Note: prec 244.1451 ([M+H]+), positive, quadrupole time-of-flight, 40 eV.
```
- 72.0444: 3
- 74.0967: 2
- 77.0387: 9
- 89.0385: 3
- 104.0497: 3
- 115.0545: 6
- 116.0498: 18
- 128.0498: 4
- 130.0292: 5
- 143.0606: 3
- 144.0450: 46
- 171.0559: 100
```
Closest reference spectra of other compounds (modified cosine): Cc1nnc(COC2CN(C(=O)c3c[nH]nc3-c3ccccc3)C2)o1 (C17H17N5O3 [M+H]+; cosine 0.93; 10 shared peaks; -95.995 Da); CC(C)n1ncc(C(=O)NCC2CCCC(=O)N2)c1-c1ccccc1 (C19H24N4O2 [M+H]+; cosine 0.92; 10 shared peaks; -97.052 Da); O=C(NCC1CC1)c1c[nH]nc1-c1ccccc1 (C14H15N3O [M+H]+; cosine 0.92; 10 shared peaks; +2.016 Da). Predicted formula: C14H17N3O. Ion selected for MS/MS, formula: C14H18N3O+. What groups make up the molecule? amide, benzene ring, pyrazole. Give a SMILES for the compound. CCN(CC)C(=O)c1c[nH]nc1-c1ccccc1.
